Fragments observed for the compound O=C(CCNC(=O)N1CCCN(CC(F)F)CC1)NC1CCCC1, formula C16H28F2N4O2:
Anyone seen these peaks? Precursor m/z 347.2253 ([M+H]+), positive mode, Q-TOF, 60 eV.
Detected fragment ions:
**S [above 30% of base peak]** 165.121	163.068	122.078	108.063
**M [5-30%]** 191.100	163.104	162.098	137.089	135.074	98.084	98.024	94.047
